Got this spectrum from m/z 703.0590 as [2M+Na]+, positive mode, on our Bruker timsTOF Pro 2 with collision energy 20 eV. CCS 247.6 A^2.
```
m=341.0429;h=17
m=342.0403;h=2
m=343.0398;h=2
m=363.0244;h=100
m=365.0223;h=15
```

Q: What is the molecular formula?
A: C14H13FN2O3S2
